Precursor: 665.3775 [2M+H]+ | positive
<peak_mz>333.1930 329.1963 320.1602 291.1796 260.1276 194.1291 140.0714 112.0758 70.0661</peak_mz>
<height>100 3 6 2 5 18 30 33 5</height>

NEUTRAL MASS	332.1848
FORMULA	C17H24N4O3
FRAGMENTS	333.1930 C17H25N4O3+, 140.0714 C7H10NO2+, 112.0758 C6H10NO+
DIAGNOSTIC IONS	70.0661 = pyrrolinium (proline/pyrrolidine immonium)
SMILES	CC(=O)N1CCCC1C(=O)N1CCC(c2noc(C3CC3)n2)CC1
NAME	1-[(2S)-2-[4-(5-cyclopropyl-1,2,4-oxadiazol-3-yl)piperidine-1-carbonyl]pyrrolidin-1-yl]ethan-1-one
INSTRUMENT	Bruker timsTOF Pro 2
COLLISION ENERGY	stepped 20/40/60 eV
CCS	241.0
